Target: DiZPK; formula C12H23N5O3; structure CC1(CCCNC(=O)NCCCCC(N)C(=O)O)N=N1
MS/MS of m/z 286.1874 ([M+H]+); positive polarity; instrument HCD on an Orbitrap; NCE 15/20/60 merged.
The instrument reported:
84.081 <100> 86.096 <36> 173.093 <32> 69.070 <30> 127.087 <24> 130.086 <17> 56.049 <17> 112.076 <10> 100.076 <8> 286.188 <6> 67.054 <6> 82.065 <5>
